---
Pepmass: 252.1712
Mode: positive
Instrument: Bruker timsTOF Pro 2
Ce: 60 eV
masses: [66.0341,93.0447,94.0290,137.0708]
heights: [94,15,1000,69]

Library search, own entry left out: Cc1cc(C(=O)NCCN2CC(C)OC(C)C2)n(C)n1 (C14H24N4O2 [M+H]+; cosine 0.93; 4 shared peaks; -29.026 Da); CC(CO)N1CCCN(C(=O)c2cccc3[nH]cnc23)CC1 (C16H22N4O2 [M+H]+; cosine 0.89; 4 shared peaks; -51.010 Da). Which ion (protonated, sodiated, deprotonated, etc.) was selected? [M+H]+. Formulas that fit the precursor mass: C13H21N3O2 (+2.2 ppm), C11H26NO3P (-4.4 ppm), C12H26ClNO2 (-5.1 ppm); 5 CHNOPSFCl formulas within 10 ppm. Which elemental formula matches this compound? C13H21N3O2. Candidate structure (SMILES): CC1(C)COCCN1CCNC(=O)c1ccc[nH]1.
